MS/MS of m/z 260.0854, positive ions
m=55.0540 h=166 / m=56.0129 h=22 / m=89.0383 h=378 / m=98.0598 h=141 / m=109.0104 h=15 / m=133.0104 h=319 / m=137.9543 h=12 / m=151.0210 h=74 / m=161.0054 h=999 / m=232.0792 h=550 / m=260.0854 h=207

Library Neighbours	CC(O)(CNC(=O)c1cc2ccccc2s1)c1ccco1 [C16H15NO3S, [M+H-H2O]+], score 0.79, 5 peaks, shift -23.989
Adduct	[M+H]+
Candidate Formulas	C13H13N3OS (+0.7 ppm), C8H16F2NO4P (-1.5 ppm), C12H15ClFNO2 (+2.3 ppm); 10 CHNOPSFCl formulas within 5 ppm
Formula	C13H13N3OS
Smiles	O=C(c1ccc(-c2csnn2)cc1)N1CCCC1
Instrument	Orbitrap ID-X
Collision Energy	merged NCE 20/30/60
